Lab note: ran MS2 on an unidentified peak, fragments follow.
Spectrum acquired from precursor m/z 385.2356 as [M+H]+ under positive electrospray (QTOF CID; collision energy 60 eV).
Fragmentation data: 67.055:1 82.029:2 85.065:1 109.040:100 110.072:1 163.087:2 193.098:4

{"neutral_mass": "384.2274", "precursor_ion": "C20H29N6O2+", "fragments": "193.098 C10H13N2O2+, 109.040 C5H5N2O+", "formula": "C20H28N6O2", "rdbe": "10", "groups": "amide; piperidine; pyrazole", "smiles": "CN(c1cccnn1)C1CCN(C(=O)c2cnn(C3CCOCC3)c2C)CC1"}
